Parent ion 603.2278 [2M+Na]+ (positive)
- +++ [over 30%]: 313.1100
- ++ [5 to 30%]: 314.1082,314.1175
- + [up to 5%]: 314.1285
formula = C14H18N4OS
fragments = 313.1100 C14H18N4NaOS+
instrument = Bruker timsTOF Pro 2
collision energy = 20 eV
ccs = 236.8
